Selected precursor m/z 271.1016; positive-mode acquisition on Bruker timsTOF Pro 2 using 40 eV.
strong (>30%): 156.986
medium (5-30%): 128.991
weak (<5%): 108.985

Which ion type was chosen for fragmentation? [M+H]+. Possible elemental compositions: C10H19FO5S (+2.2 ppm), C13H16ClFN2O (+3.0 ppm), C11H21ClFO2P (-3.1 ppm), C13H18O4S (+6.5 ppm); 27 CHNOPSFCl formulas within 10 ppm. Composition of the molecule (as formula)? C13H16ClFN2O. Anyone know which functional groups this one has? amide; primary amine; benzene ring; piperidine; aryl fluoride; aryl chloride. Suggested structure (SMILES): NCC1CCN(C(=O)c2ccc(Cl)cc2F)CC1.
